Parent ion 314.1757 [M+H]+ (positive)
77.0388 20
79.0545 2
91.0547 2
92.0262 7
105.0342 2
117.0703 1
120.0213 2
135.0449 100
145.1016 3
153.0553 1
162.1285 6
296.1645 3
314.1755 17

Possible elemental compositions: C13H29Cl2N3O (-1.1 ppm), C19H23NO3 (+2.0 ppm), C9H21F2N7O3 (+3.3 ppm), C10H28N5O2PS (-5.5 ppm), C17H22F3NO (+9.8 ppm); 27 CHNOPSFCl formulas within 10 ppm
Molecular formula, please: C19H23NO3
Fragmentation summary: 135.0449 C8H7O2+, 92.0262 C6H4O+, 77.0388 C6H5+
Structurally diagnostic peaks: 135.0449 = methylenedioxybenzyl or methoxybenzoyl; 77.0388 = phenyl
Which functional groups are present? amide, alcohol, methoxy, benzene ring
Structural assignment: COc1ccccc1C(=O)NCC(C)(CO)Cc1ccccc1
MS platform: Bruker timsTOF Pro 2
CE: 20/40/60 eV combined
Collision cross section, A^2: 172.7
